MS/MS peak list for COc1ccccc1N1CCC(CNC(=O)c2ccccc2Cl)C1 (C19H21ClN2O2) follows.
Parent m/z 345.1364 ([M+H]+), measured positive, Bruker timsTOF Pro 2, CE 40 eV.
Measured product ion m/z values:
138.9956|100 "C7H4ClO+"
136.0769|30 "C8H10NO+"
190.1234|15 "C12H16NO+"
121.0531|14
188.1079|13 "C12H14NO+"
176.1082|12 "C11H14NO+"
111.0006|8 "C6H4Cl+"
162.0920|6 "C10H12NO+"
120.0452|5 "C7H6NO+"
174.0923|4 "C11H12NO+"
175.0992|4
345.1381|4 "C19H22ClN2O2+"
134.0608|3 "C8H8NO+"
160.0761|3 "C10H10NO+"
